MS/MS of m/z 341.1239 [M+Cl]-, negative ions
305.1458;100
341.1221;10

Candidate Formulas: C17H20F2N2O (+0.4 ppm), C12H18N8O2 (-2.5 ppm), C20H19FN2 (+4.2 ppm), C15H25F2O2P (-5.0 ppm); 13 CHNOPSFCl formulas within 5 ppm
Formula: C17H20F2N2O
Precursor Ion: C17H20ClF2N2O-
Fragments: 305.1458 C17H19F2N2O-
Smiles: CC1(C)CCC(NC(=O)c2cc3c(F)cc(F)cc3[nH]2)CC1
Instrument: Orbitrap ID-X
Collision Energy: NCE 15
